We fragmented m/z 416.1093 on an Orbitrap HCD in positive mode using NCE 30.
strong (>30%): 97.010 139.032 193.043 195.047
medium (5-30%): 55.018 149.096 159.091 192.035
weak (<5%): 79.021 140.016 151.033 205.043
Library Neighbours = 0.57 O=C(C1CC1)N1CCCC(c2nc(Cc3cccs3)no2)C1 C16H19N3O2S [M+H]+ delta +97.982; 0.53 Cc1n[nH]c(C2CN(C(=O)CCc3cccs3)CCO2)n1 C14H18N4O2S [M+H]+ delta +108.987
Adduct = [M+H]+
Formula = C20H21N3O3S2
Precursor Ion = C20H22N3O3S2+
Smiles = O=S(=O)(c1ccc2c(c1)CCCC2)N1CC(c2nc(Cc3cccs3)no2)C1
